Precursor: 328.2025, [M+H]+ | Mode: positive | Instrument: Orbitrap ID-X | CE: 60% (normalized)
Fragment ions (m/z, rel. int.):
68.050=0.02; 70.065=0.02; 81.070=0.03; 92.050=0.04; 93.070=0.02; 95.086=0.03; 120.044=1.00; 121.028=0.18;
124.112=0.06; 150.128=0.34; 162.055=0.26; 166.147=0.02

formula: C19H25N3O2
groups: amide, tertiary amine, benzene ring, pyrrolidine
smiles: CC(=O)Nc1ccc(C(=O)N2CC(N3CC4CCCC4C3)C2)cc1
